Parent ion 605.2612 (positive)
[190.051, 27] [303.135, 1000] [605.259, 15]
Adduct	[2M+H]+
Formula	C16H18N2O4
Precursor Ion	C32H37N4O8+
Smiles	O=C1NCCOc2ccc(C(=O)N3CCC4(O)CC4C3)cc21
Instrument	Bruker timsTOF Pro 2
Collision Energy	20 eV
Ccs	234.1
